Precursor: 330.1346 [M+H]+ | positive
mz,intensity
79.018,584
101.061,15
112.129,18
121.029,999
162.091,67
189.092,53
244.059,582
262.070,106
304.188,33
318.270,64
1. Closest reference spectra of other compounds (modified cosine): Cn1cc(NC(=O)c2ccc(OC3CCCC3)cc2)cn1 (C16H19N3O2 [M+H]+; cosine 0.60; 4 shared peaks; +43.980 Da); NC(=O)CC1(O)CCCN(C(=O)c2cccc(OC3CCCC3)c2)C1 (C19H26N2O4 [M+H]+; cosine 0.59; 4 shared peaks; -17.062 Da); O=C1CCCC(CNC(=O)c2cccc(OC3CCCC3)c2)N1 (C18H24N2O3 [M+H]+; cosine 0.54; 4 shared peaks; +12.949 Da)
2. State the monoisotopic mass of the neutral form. 329.1263
3. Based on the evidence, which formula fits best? C18H19NO5
4. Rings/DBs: 10
5. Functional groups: carboxylic acid, amide, benzene ring, furan
6. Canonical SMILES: O=C(NCc1ccc(C(=O)O)o1)c1cccc(OC2CCCC2)c1
7. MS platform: Bruker timsTOF Pro 2
8. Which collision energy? 20/40/60 eV combined
9. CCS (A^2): 192.7
